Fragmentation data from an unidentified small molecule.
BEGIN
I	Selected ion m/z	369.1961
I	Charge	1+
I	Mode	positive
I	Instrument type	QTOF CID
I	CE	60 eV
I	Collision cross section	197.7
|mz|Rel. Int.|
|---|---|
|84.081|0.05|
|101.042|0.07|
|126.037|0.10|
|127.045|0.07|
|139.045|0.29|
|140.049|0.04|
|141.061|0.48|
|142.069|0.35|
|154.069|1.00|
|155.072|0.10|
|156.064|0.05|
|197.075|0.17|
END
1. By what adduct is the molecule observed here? [M+H]+
2. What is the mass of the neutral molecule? 368.1882
3. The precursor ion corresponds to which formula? C17H29N4O3S+
4. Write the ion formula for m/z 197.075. C9H13N2OS+
5. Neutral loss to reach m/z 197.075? C8H16N2O2
6. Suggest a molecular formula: C17H28N4O3S
7. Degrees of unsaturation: 6
8. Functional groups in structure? urea; carbamate; piperidine; thiazole
9. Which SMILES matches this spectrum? c1(C)sc(CCNC(=O)NC2CCN(C(=O)OCC)CC2)nc1CC
